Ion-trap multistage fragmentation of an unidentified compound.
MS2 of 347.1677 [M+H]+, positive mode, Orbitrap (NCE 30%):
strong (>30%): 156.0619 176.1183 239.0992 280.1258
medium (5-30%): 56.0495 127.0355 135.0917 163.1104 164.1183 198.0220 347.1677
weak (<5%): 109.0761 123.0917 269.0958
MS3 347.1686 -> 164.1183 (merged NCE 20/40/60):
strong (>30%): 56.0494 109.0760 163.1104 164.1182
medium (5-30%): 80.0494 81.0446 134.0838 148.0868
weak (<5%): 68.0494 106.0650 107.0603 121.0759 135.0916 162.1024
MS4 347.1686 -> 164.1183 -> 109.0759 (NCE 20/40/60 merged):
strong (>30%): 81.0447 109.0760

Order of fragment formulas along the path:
C18H21F2N4O+ -(C9H7F2NO)-> C9H14N3+ -(C3H5N)-> C6H9N2+
formula	C18H20F2N4O
smiles	O=C(CN1CCn2nc(C3CC3)cc2C1)NCc1cc(F)cc(F)c1
